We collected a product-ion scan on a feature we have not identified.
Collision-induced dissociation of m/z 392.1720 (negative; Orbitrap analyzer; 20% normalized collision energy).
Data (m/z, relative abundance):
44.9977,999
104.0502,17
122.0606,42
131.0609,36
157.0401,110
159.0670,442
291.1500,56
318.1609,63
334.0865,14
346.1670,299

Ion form [M+HCOO]-; neutral M computed as 392.1720 - 44.9982 = 347.1738.
At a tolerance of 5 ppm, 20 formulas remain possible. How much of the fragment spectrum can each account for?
C12H25N7O3S -0.5 ppm, 99%
C20H21N5O -2.3 ppm, 99%
C9H26FN7O4S -3.8 ppm, 95%
Parsimony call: C20H21N5O (-2.3 ppm, RDBE 13) beats C12H25N7O3S, which covers the fragments equally but needs more heteroatom kinds.
Key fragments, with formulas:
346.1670 C20H20N5O-, loss of formic acid from the adduct (CH2O2)
159.0670 C8H7N4-, loss of C13H15NO3
122.0606 C7H8NO-, loss of C14H14N4O2
Substructure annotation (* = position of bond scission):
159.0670 *Cc1ccc(-n2cnnn2)cc1
122.0606 *CC(=O)NC1CC(*)(C)C1
The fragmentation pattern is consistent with CC1(c2ccccc2)CC(NC(=O)Cc2ccc(-n3cnnn3)cc2)C1, formula C20H21N5O.
